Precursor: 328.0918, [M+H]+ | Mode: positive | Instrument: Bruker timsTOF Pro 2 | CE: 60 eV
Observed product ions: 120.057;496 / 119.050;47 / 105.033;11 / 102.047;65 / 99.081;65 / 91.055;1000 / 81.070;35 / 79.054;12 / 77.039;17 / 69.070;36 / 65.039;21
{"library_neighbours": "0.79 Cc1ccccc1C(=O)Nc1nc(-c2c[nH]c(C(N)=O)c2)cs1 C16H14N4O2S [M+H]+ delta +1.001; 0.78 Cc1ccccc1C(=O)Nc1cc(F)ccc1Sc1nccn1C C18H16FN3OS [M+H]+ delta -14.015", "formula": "C15H22BrNO2", "fragments": "120.057 C8H8O+, 119.050 C8H7O+, 102.047 C8H6+, 99.081 C6H11O+, 91.055 C7H7+", "rdbe": "5", "smiles": "C1COCCC1CN(C)C(CO)c1cccc(Br)c1"}
